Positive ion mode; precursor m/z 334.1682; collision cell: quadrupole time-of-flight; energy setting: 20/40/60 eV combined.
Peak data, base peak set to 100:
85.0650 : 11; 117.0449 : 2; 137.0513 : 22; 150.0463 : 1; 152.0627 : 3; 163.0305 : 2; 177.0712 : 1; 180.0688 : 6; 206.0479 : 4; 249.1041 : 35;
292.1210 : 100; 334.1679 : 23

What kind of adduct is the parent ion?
[M+H]+
Molecular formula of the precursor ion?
C16H21FN5O2+
Dominant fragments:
292.1210 C13H15FN5O2+, 206.0479 C8H5FN5O+, 180.0688 C7H7FN5+, 85.0650 C5H9O+
Q: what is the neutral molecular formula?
C16H20FN5O2
Annotated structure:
CC1CCOC1C(=O)Nc1ccc(-c2nnnn2C(C)C)c(F)c1
